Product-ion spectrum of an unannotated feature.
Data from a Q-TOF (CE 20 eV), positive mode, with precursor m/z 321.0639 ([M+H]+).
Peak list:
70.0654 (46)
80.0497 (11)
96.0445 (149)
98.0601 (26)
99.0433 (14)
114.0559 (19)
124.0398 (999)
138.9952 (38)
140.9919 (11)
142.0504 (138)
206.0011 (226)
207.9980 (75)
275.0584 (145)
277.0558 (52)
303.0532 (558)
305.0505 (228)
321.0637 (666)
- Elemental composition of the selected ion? C15H14ClN2O4+
- For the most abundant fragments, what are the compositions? 303.0532 C15H12ClN2O3+, 275.0584 C14H12ClN2O2+, 206.0011 C10H5ClNO2+, 124.0398 C6H6NO2+, 96.0445 C5H6NO+
- Name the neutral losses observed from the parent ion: H2O (water) to 303.0532, CH2O2 (formic acid (or H2O + CO)) to 275.0584
- Empirical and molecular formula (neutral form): C15H13ClN2O4
- Substructure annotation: carboxylic acid, amide, benzene ring, pyrrolidine, aryl chloride
- Tentative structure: O=C(O)C1CCN(C(=O)c2cc(-c3cccc(Cl)c3)on2)C1
- Which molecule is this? 1-[5-(3-chlorophenyl)-1,2-oxazole-3-carbonyl]pyrrolidine-3-carboxylic acid
